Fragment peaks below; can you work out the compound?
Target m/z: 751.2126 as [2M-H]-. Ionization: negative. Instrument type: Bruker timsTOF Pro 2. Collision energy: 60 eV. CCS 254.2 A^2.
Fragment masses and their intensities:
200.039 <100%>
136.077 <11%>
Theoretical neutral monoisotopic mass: 376.1093
Molecular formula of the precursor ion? C36H39N4O10S2-
Label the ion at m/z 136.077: C8H10NO-
Determine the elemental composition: C18H20N2O5S
RDBE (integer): 10
Structure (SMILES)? CC(C)Oc1ccc(S(=O)(=O)N2CCC(C(=O)O)c3ccccc32)cn1
